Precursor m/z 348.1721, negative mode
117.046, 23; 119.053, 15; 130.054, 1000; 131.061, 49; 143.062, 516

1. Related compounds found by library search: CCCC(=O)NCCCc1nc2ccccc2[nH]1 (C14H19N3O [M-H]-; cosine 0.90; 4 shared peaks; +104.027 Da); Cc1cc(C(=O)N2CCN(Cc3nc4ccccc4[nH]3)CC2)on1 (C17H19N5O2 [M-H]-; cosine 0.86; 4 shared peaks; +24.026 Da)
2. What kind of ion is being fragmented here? [M-H]-
3. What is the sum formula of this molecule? C21H23N3O2
4. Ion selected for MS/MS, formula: C21H22N3O2-
5. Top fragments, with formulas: 143.062 C9H7N2-, 131.061 C8H7N2-, 130.054 C8H6N2-
6. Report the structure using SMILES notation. CN(CCc1nc2ccccc2[nH]1)C(=O)C1(c2ccccc2)CCCO1
7. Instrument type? Bruker timsTOF Pro 2
8. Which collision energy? 60 eV
9. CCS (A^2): 184.9
